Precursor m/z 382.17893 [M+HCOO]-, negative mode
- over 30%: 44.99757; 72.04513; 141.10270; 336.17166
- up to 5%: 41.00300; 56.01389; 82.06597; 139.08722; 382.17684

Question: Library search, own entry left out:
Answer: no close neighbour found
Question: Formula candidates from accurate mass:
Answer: C17H24FN3O3 (+1.7 ppm), C14H29Cl2N5 (+2.2 ppm), C16H29ClFNO3 (-3.8 ppm), C17H27N3O2S (-5.0 ppm); 14 CHNOPSFCl formulas within 5 ppm
Question: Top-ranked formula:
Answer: C17H24FN3O3
Question: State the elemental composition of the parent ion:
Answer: C18H25FN3O5-
Question: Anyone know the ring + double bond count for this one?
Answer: 7
Question: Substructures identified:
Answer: amide, urea, benzene ring, piperidine, aryl fluoride
Question: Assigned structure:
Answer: CCOc1ccc(CNC(=O)N2CCCC(C(=O)NC)C2)cc1F
Question: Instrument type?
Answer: Orbitrap ID-X, MSn scans merged into one pseudo-MS2
Question: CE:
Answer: NCE 15/20/40/60 merged
